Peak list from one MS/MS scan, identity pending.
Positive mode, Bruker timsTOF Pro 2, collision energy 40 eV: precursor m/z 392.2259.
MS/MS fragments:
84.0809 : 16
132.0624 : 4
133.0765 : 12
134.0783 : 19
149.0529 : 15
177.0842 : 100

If [M+H]+ is correct, the neutral compound is 392.2259 - 1.0073 = 391.2186 Da.
Of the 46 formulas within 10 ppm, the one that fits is C20H27F2N5O (+0.7 ppm, RDBE 9).
Peak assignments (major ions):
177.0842 C7H11F2N2O+, loss of C13H17N3
149.0529 C5H7F2N2O+, loss of C15H21N3
134.0783 C6H10F2N+, loss of C14H18N4O
133.0765 C8H9N2+, loss of C12H19F2N3O
132.0624 C6H8F2N+, loss of C14H20N4O
84.0809 C5H10N+, loss of C15H18F2N4O; tetrahydropyridinium (piperidine type)
Cleavage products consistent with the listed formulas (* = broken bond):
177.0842 *C(=O)NC1CCN(CC(F)F)C1
134.0783 *C1CCN(CC(F)F)C1
133.0765 *n1c(C)nc2ccccc21
132.0624 *C1CCN(CC(F)F)C1
Structure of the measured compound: N-[1-(2,2-difluoroethyl)pyrrolidin-3-yl]-4-(2-methyl-1H-1,3-benzodiazol-1-yl)piperidine-1-carboxamide, C20H27F2N5O, Cc1nc2ccccc2n1C1CCN(C(=O)NC2CCN(CC(F)F)C2)CC1.
